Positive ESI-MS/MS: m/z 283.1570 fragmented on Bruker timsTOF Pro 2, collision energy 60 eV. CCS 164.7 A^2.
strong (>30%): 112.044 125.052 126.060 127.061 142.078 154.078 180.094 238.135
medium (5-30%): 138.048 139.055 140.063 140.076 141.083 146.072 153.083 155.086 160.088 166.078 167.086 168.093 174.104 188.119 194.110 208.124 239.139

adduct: [M+H]+
formula: C13H19FN4O2
name: 2-[1-(6-ethyl-5-fluoropyrimidin-4-yl)piperidin-4-yl]-2-hydroxyacetamide
smiles: CCc1ncnc(N2CCC(C(O)C(N)=O)CC2)c1F
